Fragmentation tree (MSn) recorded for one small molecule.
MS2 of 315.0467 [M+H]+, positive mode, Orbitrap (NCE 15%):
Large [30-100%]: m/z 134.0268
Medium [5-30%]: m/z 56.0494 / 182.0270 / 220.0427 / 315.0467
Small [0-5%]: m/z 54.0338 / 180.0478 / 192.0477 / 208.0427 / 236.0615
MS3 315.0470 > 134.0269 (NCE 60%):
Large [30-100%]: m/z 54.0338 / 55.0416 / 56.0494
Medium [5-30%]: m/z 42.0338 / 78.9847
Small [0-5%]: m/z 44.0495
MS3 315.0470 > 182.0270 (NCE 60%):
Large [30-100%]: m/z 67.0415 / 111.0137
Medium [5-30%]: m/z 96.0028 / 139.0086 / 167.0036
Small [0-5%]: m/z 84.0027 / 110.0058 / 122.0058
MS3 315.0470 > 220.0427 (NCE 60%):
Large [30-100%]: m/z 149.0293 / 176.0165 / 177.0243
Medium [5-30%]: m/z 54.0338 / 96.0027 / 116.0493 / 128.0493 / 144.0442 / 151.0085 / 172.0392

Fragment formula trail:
C12H15N2O4S2+ -(C8H7NO2S)-> C4H8NO2S+
C12H15N2O4S2+ -(C4H7NO2S)-> C8H8NO2S+
C12H15N2O4S2+ -(CH5NO2S)-> C11H10NO2S+
{"formula": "C12H14N2O4S2", "smiles": "COc1cccc2sc(OC3CN(S(C)(=O)=O)C3)nc12"}
